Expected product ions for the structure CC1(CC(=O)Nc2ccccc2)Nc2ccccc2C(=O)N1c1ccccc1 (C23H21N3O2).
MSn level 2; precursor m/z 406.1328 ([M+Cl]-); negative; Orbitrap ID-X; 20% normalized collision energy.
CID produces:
INTENSE (> 30 %) at m/z 251.1179 [C16H15N2O-] 370.1543 [C23H20N3O2-].
MODERATE (5–30 %) at m/z 134.0606 [C8H8NO-].
